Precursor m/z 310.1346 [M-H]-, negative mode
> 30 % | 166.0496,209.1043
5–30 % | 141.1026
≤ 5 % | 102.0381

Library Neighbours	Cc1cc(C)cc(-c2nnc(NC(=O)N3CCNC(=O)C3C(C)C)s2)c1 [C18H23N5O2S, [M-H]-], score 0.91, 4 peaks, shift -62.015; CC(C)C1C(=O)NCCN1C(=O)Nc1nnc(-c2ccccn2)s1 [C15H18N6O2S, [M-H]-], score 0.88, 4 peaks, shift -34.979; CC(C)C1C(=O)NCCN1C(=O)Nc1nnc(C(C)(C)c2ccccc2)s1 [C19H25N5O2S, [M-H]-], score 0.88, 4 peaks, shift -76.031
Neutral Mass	311.1416
Formula	C13H21N5O2S
Fragments	141.1026 C7H13N2O-
Rdbe	6
Groups	lactam; urea; piperazine
Smiles	CC(C)c1nnc(NC(=O)N2CCNC(=O)C2C(C)C)s1
Instrument	Bruker timsTOF Pro 2
Collision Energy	40 eV
Ccs	179.8
